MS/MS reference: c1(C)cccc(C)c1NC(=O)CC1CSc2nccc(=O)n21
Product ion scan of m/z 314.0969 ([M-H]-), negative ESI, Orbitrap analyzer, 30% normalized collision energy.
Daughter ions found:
ions = [(57.9751,79),(126.9964,497,"C4H3N2OS-"),(133.0401,21,"C7H5N2O-"),(145.0763,331),(167.0275,220,"C7H7N2OS-"),(214.0976,1000)]
